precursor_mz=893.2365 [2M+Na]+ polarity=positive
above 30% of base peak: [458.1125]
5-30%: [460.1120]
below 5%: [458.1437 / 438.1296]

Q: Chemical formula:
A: C20H23Cl2N5O2
Q: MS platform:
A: Bruker timsTOF Pro 2
Q: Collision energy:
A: stepped 20/40/60 eV
Q: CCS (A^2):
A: 282.6
